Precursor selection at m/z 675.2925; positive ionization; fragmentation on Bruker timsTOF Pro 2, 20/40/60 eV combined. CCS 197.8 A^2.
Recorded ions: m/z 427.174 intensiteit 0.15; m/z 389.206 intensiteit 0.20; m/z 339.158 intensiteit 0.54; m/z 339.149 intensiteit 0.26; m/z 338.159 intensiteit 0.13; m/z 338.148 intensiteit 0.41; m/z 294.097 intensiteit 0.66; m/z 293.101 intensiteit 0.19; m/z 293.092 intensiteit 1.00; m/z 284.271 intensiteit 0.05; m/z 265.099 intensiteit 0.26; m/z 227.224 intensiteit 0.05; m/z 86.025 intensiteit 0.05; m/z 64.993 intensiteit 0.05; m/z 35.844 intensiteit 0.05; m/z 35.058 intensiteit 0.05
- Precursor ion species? [2M+H]+
- Elemental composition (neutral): C19H19N3O3
- Top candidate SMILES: CN(C)C(=O)c1cccc(C(=O)Nc2ccc3c(c2)NC(=O)CC3)c1
